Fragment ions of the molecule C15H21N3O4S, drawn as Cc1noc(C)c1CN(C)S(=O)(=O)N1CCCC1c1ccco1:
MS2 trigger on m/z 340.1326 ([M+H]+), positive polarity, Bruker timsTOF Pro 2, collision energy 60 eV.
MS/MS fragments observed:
**DOMINANT** 94.030 [C5H4NO+] 68.051 [C4H6N+] 103.056 [C8H7+] 136.077 [C8H10NO+] 110.061 [C6H8NO+] 117.025 [C4H7NOS+] 81.035 [C5H5O+] 70.066 [C4H8N+] 77.040 [C6H5+] 82.065 [C5H8N+] 121.066 [C8H9O+]
**INTERMEDIATE** 112.076 [C6H10NO+] 139.089 80.050 [C5H6N+] 93.034 [C6H5O+] 91.054 [C7H7+]
